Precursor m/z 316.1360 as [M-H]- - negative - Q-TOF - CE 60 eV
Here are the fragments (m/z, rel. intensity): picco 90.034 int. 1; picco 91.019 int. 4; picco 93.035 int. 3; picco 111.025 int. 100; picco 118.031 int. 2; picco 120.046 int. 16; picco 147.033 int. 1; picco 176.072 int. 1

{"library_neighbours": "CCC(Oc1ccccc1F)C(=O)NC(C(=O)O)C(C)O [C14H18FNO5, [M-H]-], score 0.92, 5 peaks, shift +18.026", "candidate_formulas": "C18H20FNO3 (+1.7 ppm), C15H25Cl2N3 (+2.3 ppm), C18H23NO2S (-5.3 ppm); 37 CHNOPSFCl formulas within 10 ppm", "formula": "C18H20FNO3", "fragments": "120.046 C7H6NO-, 111.025 C6H4FO-, 91.019 C6H3O-", "smiles": "Fc1ccc(Oc2ccc(CNC(=O)CCC(C)O)cc2)cc1"}
